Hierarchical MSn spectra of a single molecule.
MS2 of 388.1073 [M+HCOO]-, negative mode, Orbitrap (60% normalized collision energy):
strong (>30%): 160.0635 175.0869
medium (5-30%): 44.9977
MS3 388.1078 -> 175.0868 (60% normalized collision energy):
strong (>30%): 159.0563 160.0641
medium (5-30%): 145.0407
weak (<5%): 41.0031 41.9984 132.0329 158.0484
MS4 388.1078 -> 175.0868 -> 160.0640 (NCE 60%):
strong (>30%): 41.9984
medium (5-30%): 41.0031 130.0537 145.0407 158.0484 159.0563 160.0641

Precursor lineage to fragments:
C19H19ClN3O4- -(C9H8ClNO3)-> C10H11N2O- -(CH3)-> C9H8N2O-
Question: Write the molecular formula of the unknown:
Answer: C18H18ClN3O2
Question: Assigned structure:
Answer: CN1C(=O)CCc2cc(NC(=O)NCc3ccc(Cl)cc3)ccc21
